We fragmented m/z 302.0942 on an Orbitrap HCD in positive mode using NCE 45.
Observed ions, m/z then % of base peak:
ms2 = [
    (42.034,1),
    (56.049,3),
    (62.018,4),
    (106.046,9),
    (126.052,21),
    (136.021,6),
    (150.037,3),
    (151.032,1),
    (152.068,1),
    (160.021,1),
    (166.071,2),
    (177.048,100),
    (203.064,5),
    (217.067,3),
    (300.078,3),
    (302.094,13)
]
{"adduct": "[M+H]+", "neutral_mass": "301.0861", "precursor_ion": "C13H15F3N3S+", "fragments": "203.064 C11H11N2S+, 177.048 C9H9N2S+, 136.021 C7H6NS+, 126.052 C4H7F3N+, 106.046 C4H6F2N+", "formula": "C13H14F3N3S", "rdbe": "7", "groups": "tertiary amine; aniline nitrogen; benzene ring; piperazine; trifluoromethyl", "smiles": "FC(F)(F)CN1CCN(c2nsc3ccccc23)CC1"}
